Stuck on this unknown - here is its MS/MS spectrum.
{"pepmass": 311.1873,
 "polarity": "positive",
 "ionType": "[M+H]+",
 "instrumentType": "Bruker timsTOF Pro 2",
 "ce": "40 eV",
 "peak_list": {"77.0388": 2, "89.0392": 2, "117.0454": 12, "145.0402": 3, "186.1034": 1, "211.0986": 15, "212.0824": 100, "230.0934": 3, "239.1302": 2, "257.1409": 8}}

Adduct [M+H]+ -> M = 311.1873 - 1.0073 = 310.1800 Da
Note: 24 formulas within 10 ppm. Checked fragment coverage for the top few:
C10H24ClFN8 +1.2 ppm, 75%
C18H22N4O +2.1 ppm, 98%
C8H20F2N10O +3.4 ppm, 85%
C10H26N6O3S +4.2 ppm, 85%
C11H19FN10 +7.1 ppm, 23%
Most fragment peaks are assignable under C18H22N4O, so it is kept (+2.1 ppm, RDBE 10).
Going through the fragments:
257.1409 C14H17N4O+, loss of C4H6
212.0824 C12H10N3O+, loss of C6H13N
211.0986 C12H11N4+, loss of C6H12O
Taken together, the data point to CCN(CC1CC1)C(=O)c1nc(C2CC2)n(-c2ccccc2)n1 (C18H22N4O).
